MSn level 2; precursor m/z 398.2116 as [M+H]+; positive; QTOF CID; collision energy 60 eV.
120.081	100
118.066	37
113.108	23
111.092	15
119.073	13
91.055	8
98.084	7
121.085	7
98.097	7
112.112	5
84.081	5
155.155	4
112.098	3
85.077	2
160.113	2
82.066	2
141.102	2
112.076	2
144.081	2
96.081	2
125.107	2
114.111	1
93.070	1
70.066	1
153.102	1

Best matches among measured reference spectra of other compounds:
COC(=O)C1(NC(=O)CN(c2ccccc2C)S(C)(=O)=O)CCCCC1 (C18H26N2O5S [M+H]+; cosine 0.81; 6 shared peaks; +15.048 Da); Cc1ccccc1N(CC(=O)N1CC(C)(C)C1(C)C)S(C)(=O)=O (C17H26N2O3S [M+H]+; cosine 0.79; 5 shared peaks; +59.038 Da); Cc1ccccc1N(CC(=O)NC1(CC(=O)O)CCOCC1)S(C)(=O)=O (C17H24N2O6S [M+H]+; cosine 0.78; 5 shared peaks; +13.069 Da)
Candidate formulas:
C19H37ClFNS2 (+0.8 ppm), C19H31N3O4S (+2.0 ppm), C16H29F6NO3 (-2.1 ppm), C22H27F4NO (+3.6 ppm); 64 CHNOPSFCl formulas within 10 ppm
Neutral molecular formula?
C19H31N3O4S
Which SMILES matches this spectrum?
N1(C(=O)CN(c2ccccc2C)S(C)(=O)=O)CCN(CC(C)(C)O)C(C)C1
